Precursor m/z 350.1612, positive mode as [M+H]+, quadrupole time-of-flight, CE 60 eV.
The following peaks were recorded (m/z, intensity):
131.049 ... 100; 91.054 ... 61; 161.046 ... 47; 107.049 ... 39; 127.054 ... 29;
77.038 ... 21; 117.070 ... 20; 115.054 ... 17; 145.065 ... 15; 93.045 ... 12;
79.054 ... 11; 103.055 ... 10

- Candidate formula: C19H19N5O2
- Functional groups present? amide; benzene ring; pyrimidine
- Assigned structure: Cc1ccnc2nc(C(=O)NC3CC4(CCC4)Oc4ccccc43)nn12
